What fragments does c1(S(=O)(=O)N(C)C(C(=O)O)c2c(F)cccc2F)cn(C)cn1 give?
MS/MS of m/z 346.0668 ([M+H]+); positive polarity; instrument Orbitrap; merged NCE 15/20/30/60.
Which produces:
intense [over 30%]:
42.0337, 143.0300, 156.0616, 163.0170, 176.0488, 300.0611, 346.0660
moderate [5 to 30%]:
81.0444
